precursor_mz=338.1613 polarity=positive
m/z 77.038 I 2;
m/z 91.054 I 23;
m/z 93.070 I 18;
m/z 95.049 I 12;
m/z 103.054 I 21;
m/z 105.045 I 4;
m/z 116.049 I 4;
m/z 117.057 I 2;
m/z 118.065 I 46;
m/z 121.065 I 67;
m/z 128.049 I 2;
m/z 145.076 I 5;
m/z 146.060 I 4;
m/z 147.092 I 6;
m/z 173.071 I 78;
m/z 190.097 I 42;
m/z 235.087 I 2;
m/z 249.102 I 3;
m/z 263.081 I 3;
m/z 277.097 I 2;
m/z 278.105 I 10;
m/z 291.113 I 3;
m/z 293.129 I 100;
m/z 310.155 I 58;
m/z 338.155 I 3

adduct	[M+H]+
neutral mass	337.1539
candidate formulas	C18H19N5O2 (+0.4 ppm), C18H27NOS2 (+1.8 ppm), C12H25Cl2N7 (-2.4 ppm); 19 CHNOPSFCl formulas within 5 ppm
formula	C18H19N5O2
precursor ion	C18H20N5O2+
fragments	121.065 C8H9O+; 118.065 C8H8N+; 91.054 C7H7+
diagnostic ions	91.054 = benzyl/tropylium; 77.038 = phenyl
rdbe	12
groups	amide, phenol, benzene ring
name	EiM08-39695
smiles	Cc1ccc(C(=O)NCCc2ccc(O)cc2)c(-n2cnnn2)c1C
instrument	Orbitrap ID-X
collision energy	merged NCE 15/20/60
